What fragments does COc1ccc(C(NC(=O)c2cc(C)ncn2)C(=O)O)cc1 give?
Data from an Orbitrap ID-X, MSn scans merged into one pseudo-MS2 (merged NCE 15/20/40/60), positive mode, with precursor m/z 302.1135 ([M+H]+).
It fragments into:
{"mass": [66.0464, 77.0385, 79.0541, 94.0413, 95.0491, 109.0647, 137.0597, 165.0547], "abundance": [14, 35, 9, 54, 31, 69, 100, 82]}
